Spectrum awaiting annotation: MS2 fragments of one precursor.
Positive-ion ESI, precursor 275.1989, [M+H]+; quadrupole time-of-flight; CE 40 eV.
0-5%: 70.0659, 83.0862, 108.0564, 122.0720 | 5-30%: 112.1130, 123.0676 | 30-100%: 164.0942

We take [M+H]+, so the intact neutral weighs 275.1989 - 1.0073 = 274.1916 Da.
Candidates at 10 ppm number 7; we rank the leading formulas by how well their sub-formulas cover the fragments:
C14H22N6 +3.8 ppm, 100%
C13H27ClN4 -2.9 ppm, 21%
C11H26N6S -8.5 ppm, 21%
Since C14H22N6 explains more fragment intensity than any rival, it was chosen (+3.8 ppm, RDBE 7).
Fragment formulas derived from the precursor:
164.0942 C7H10N5+, loss of C7H13N
112.1130 C7H14N+, loss of C7H9N5
Assign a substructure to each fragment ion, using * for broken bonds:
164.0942 *Nc1cc(C)nc2nc(C)nn12
112.1130 *C(C)C1CCNCC1
The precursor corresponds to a C14H22N6 species with structure Cc1cc(NC(C)C2CCNCC2)n2nc(C)nc2n1.
